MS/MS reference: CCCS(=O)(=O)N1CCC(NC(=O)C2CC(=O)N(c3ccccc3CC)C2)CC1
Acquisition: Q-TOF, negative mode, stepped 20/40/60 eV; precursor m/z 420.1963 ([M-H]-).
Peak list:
98.024	8
107.018	9
153.103	10
181.100	12
287.109	100
